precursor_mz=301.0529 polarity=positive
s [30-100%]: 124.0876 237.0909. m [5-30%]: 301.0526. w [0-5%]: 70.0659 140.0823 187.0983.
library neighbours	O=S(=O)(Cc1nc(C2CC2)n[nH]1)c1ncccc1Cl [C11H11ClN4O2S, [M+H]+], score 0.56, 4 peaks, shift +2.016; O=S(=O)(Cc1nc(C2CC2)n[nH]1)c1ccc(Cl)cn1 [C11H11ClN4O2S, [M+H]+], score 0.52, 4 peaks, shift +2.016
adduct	[M+H]+
formula	C11H13ClN4O2S
fragments	124.0876 C6H10N3+
name	3-chloro-2-[(5-ethyl-4-methyl-4H-1,2,4-triazol-3-yl)methanesulfonyl]pyridine
smiles	CCc1nnc(CS(=O)(=O)c2ncccc2Cl)n1C
instrument	Bruker timsTOF Pro 2
collision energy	stepped 20/40/60 eV
ccs	164.1
